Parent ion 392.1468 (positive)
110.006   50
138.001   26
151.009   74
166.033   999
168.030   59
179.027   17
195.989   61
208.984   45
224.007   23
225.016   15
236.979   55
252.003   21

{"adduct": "[M+H]+", "neutral_mass": "391.1388", "formula": "C19H25N3O2S2", "fragments": "208.984 C8H5N2OS2+; 195.989 C8H6NOS2+; 110.006 C5H4NS+", "smiles": "n1c(SCC(=O)NC2CCCCC2)n(CC=C)c(=O)c2cc(CC)sc12", "instrument": "Bruker timsTOF Pro 2", "collision_energy": "60 eV", "ccs": "200.0"}
